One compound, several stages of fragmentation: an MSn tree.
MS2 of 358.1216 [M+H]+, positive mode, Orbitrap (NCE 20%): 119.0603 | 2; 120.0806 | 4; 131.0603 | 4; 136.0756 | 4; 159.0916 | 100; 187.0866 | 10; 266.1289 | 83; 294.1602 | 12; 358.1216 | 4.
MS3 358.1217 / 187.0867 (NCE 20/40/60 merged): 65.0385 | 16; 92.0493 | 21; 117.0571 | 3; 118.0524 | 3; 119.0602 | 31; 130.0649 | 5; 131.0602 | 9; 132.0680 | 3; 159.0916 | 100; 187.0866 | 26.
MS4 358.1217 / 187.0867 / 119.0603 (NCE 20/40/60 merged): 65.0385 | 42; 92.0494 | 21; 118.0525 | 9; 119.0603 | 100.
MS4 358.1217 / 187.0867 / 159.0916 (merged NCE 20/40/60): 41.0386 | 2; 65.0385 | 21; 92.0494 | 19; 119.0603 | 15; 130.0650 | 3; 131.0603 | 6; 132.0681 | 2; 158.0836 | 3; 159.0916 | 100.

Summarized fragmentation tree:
C18H20N3O3S+, minus C7H9NO2S gives C11H11N2O+, minus C4H4O gives C7H7N2+
C18H20N3O3S+, minus C7H9NO2S gives C11H11N2O+, minus CO gives C10H11N2+
{"formula": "C18H19N3O3S", "smiles": "CN(C(=O)CN1c2ccccc2N(C2CC2)S1(=O)=O)c1ccccc1"}
